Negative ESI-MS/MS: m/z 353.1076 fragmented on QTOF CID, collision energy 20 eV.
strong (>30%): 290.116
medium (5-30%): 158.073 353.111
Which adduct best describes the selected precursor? [M-H]-. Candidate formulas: C18H18N4O2S (-0.5 ppm), C9H20FN8O2PS (-0.8 ppm), C12H24Cl2N6S (-3.2 ppm), C16H25Cl2FO3 (-4.5 ppm), C17H23ClN2O2S (-5.6 ppm); 90 CHNOPSFCl formulas within 10 ppm. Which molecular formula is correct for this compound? C18H18N4O2S. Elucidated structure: c1ccc(NC(=O)c2cnn(-c3ccccn3)c2C)cc1CS(C)=O. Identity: N-[3-(methanesulfinylmethyl)phenyl]-5-methyl-1-(pyridin-2-yl)-1H-pyrazole-4-carboxamide.
